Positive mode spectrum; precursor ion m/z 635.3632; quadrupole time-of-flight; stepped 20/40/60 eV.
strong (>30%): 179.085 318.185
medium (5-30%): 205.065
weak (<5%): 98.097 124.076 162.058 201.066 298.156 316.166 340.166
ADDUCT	[2M+H]+
NEUTRAL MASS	317.1773
FORMULA	C14H27N3O3S
SMILES	CC1CCC(CNC(=O)N2CCC(CS(N)(=O)=O)CC2)C1
